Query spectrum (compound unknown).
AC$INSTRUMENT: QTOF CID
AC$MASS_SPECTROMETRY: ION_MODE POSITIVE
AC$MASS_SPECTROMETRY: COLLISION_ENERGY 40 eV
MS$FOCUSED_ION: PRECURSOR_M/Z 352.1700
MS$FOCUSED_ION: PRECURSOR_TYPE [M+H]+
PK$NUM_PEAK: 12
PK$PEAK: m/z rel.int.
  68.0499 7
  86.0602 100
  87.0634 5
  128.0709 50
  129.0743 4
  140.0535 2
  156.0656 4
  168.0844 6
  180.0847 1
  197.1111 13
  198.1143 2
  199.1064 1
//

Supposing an [M+H]+ ion, M works out to 352.1700 - 1.0073 = 351.1627 Da.
10 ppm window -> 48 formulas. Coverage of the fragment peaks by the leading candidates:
C12H20F3N7O2 -1.0 ppm, 98%
C17H25N3O3S +3.0 ppm, 98%
C14H21N7O4 -7.9 ppm, 98%
C17H25N3O3S and C14H21N7O4 tie on the fragments. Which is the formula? C17H25N3O3S (+3.0 ppm, RDBE 7).
Top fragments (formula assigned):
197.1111 C10H17N2S+, loss of C7H9NO3
168.0844 C9H14NS+, loss of C8H12N2O3
156.0656 C7H10NO3+, loss of C10H16N2S
128.0709 C6H10NO2+, loss of C11H16N2OS
86.0602 C4H8NO+, loss of C13H18N2O2S
68.0499 C4H6N+, loss of C13H20N2O3S
Here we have 1-[(2R,4S)-2-[3-(4-ethyl-1,3-thiazol-2-yl)piperidine-1-carbonyl]-4-hydroxypyrrolidin-1-yl]ethan-1-one, C17H25N3O3S, whose SMILES is CCc1csc(C2CCCN(C(=O)C3CC(O)CN3C(C)=O)C2)n1.
